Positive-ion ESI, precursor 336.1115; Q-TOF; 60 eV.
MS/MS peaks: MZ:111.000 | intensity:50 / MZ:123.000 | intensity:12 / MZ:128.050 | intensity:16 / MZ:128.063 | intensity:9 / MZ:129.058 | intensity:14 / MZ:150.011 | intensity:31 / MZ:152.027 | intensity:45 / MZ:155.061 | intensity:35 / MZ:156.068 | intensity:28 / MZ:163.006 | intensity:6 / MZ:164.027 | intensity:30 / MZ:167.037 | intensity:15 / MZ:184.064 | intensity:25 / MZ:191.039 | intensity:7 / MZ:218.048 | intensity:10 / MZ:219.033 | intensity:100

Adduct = [M+H]+
Formula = C16H18ClN3O3
Smiles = Cc1c(C(=O)NC2(CO)CCOC2)cnn1-c1cccc(Cl)c1
